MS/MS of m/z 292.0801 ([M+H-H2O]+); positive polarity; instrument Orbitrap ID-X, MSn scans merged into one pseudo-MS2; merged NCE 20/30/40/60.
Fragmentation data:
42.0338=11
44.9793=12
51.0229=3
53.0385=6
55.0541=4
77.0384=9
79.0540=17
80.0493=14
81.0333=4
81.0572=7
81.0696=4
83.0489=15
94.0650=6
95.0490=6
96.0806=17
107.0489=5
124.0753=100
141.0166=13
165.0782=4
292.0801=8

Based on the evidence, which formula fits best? C15H16FNO3S
Substructures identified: amide, alcohol, thioether, benzene ring, furan, aryl fluoride
Which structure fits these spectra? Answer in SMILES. CC(O)(CNC(=O)CSc1ccc(F)cc1)c1ccco1
